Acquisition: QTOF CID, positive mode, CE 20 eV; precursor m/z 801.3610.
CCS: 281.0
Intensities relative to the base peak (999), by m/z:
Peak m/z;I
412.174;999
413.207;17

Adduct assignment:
[2M+Na]+
Exact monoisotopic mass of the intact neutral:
389.1852
Formula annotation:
C22H23N5O2
Product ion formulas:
412.174 C22H23N5NaO2+
